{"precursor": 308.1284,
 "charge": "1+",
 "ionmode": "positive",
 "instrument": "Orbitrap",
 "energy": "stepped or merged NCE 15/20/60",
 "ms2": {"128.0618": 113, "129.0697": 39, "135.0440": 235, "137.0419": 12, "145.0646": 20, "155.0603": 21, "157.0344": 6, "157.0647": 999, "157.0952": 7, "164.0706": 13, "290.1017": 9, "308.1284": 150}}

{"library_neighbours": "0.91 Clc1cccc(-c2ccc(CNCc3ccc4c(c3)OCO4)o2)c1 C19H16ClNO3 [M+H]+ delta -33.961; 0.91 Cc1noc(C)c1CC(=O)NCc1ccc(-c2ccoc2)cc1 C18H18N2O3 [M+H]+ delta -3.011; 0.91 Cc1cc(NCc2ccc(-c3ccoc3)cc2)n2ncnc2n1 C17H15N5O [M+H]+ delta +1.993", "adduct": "[M+H]+", "candidate_formulas": "C19H17NO3 (+0.9 ppm), C14H20F3NOS (-2.1 ppm), C14H18ClN5O (+3.7 ppm); 18 CHNOPSFCl formulas within 5 ppm", "formula": "C19H17NO3", "fragments": "157.0647 C11H9O+; 135.0440 C8H7O2+; 128.0618 C10H8+", "smiles": "COc1ccc(C(=O)NCc2ccc(-c3ccoc3)cc2)cc1", "name": "N-(4-(furan-3-yl)benzyl)-4-methoxybenzamide"}
